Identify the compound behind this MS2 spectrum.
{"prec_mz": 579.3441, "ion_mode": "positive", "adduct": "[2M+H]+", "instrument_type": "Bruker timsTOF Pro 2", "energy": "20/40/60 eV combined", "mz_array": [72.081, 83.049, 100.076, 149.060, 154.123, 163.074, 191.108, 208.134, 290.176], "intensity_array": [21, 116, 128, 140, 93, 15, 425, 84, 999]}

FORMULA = C17H23NO3
GROUPS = amide, benzene ring
SMILES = CC1CC1C(=O)NCC(C)(C)c1ccc2c(c1)OCCO2
